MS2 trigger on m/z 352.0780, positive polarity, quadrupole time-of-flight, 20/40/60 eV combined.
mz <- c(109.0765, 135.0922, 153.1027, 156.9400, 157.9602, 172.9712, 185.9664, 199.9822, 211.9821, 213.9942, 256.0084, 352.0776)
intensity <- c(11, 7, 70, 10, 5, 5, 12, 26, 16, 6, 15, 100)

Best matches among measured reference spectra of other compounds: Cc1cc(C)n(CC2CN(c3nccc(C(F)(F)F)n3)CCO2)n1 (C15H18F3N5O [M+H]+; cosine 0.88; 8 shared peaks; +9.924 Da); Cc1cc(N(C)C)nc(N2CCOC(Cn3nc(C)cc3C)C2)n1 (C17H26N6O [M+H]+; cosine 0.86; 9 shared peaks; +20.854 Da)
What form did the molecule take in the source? [M+H]+
Deduce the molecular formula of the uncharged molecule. C14H18BrN5O
Calculated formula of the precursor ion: C14H19BrN5O+
Which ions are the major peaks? 256.0084 C9H11BrN3O+, 211.9821 C7H7BrN3+, 199.9822 C6H7BrN3+, 185.9664 C5H5BrN3+, 156.9400 C4H2BrN2+, 153.1027 C8H13N2O+, 135.0922 C8H11N2+, 109.0765 C6H9N2+
Enter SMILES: C1(Cn2nc(C)cc2C)CN(c2ncc(Br)cn2)CCO1
Identify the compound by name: 4-(5-bromopyrimidin-2-yl)-2-[(3,5-dimethyl-1H-pyrazol-1-yl)methyl]morpholine
